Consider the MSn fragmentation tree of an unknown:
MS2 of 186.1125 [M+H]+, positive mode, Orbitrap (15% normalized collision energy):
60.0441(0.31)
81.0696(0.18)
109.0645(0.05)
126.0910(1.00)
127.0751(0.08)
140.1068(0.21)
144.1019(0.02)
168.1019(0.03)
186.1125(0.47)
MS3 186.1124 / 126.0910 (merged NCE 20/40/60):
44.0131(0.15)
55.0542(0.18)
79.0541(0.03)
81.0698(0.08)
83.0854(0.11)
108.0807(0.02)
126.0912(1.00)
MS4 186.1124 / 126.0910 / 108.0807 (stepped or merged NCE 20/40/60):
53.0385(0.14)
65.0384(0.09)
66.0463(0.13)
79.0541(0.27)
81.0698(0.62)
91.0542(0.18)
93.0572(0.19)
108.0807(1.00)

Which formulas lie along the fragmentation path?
C9H16NO3+, minus C2H4O2 gives C7H12NO+, minus H2O gives C7H10N+
Empirical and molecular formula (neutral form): C9H15NO3. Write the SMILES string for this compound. C1(C(=O)O)CCC(NC(C)=O)CC1.
